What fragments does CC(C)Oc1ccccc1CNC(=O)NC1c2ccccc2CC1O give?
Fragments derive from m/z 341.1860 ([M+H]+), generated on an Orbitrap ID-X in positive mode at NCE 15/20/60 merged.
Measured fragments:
79.0539 → 11.0 C6H7+; 91.0538 → 7.1 C7H7+; 105.0695 → 12.0 C8H9+; 107.0488 → 89.6 C7H7O+; 133.0646 → 35.0 C9H9O+; 149.0960 → 100.0 C10H13O+; 150.0913 → 30.5 C9H12NO+; 209.1284 → 12.3 C11H17N2O2+
